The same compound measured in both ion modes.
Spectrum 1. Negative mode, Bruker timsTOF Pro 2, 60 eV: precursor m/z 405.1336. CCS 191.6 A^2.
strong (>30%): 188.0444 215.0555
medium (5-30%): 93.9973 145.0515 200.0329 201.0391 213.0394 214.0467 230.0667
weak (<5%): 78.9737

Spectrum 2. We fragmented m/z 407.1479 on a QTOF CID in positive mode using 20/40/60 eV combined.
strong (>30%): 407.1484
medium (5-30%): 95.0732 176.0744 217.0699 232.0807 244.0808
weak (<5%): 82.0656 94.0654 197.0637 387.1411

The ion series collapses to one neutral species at 406.1409 from 405.1336 as [M-H]-, 406.1406 from 407.1479 as [M+H]+.
- So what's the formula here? C15H21F3N6O2S
- List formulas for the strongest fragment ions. from the [M+H]+ precursor, 387.1411 C15H21F2N6O2S+, 244.0808 C9H9F3N5+, 232.0807 C8H9F3N5+, 217.0699 C8H8F3N4+, 82.0656 C5H8N+
- SMILES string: Cc1c(NCC2CCN(S(C)(=O)=O)CC2)nn2c(C(F)(F)F)nnc2c1C
